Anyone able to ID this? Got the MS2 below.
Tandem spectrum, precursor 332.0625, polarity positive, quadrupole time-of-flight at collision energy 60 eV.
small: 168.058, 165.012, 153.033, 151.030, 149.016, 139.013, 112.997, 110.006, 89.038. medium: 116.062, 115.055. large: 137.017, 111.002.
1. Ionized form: [M+H]+
2. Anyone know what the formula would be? C16H14ClN3OS
3. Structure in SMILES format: O=C(Cc1cn2ccsc2n1)NC1(c2cccc(Cl)c2)CC1
